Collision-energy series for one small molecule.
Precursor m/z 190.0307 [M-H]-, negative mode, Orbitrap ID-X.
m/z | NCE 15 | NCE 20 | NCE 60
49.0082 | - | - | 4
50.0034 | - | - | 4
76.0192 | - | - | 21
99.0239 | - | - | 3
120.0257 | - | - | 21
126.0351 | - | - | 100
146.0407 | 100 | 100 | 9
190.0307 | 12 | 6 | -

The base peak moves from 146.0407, C9H5FN-, at the lowest energy to 126.0351, C9H4N-, at the highest.
Question: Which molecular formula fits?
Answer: C10H6FNO2
Question: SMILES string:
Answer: O=C(O)c1cc(F)cc2ccncc12
